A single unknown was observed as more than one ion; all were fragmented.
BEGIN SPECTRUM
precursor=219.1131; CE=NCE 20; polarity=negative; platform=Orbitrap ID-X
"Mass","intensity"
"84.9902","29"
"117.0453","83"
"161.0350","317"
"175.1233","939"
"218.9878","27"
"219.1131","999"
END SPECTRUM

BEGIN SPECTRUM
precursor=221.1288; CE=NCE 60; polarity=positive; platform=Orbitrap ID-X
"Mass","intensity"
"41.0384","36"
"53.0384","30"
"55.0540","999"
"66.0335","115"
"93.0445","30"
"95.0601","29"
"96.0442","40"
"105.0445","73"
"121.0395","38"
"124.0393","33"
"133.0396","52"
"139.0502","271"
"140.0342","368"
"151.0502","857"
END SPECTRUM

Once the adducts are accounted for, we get 220.1204 from 219.1131 as [M-H]-; 220.1215 from 221.1288 as [M+H]+.
Which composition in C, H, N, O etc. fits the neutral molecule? C12H16N2O2
What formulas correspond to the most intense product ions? from the [M+H]+ precursor, 151.0502 C7H7N2O2+, 139.0502 C6H7N2O2+, 133.0396 C7H5N2O+, 105.0445 C6H5N2+, 55.0540 C4H7+
Which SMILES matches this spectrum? CC1CCCCN1c1cc(C(=O)O)ccn1
